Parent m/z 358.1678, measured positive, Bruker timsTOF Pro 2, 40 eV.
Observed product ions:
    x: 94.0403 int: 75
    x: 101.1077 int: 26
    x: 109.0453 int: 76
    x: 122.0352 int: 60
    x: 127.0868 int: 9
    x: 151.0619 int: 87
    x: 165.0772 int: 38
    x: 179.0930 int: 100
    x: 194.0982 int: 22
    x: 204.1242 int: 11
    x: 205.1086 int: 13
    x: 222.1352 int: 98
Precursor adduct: [M+H]+
exact_mass_neutral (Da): 357.1601
Deduce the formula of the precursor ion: C18H21FN5O2+
Fragment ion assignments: 222.1352 C10H16N5O+, 179.0930 C8H11N4O+, 151.0619 C6H7N4O+
What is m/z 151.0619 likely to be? C6H7N4O+
What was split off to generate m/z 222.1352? C8H5FO
Substructure-indicative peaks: 109.0453 = fluorobenzyl
Formula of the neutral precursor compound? C18H20FN5O2
Calculate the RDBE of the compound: 11
Structural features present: amide; aniline nitrogen; benzene ring; aryl fluoride
Deduced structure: Nc1nccnc1C(=O)N1CCCN(C(=O)Cc2cccc(F)c2)CC1
Can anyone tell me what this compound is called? 1-[4-(3-aminopyrazine-2-carbonyl)-1,4-diazepan-1-yl]-2-(3-fluorophenyl)ethan-1-one
